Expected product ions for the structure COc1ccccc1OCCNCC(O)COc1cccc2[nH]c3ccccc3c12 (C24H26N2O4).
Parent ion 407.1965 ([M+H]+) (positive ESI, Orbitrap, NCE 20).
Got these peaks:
strong (>30%): 407.197 [C24H27N2O4+] 224.129 [C12H18NO3+] 283.145 [C17H19N2O2+] 222.092 [C15H12NO+] 100.076 [C5H10NO+]
medium (5-30%): 180.102 [C10H14NO2+] 206.118 [C12H16NO2+] 196.076 [C13H10NO+]
weak (<5%): 210.091 [C14H12NO+] 151.075 [C9H11O2+] 86.060 [C4H8NO+] 184.076 [C12H10NO+]
